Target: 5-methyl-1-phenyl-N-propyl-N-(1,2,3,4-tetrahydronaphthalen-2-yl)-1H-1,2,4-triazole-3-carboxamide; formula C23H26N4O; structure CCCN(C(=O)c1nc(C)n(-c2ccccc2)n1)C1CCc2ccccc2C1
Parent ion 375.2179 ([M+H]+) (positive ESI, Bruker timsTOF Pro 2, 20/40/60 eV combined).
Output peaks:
MZ:245.141; height:1000; ion:C13H17N4O+
MZ:186.067; height:741; ion:C10H8N3O+
MZ:131.086; height:438; ion:C10H11+
MZ:91.055; height:253; ion:C7H7+
MZ:375.219; height:252; ion:C23H27N4O+
MZ:185.083; height:209; ion:C10H9N4+
MZ:117.046; height:159
MZ:116.063; height:54; ion:C9H8+
MZ:129.071; height:48; ion:C10H9+
MZ:77.039; height:45; ion:C6H5+
MZ:89.039; height:34; ion:C7H5+
MZ:145.040; height:27
MZ:115.055; height:27; ion:C9H7+
MZ:160.088; height:20; ion:C9H10N3+
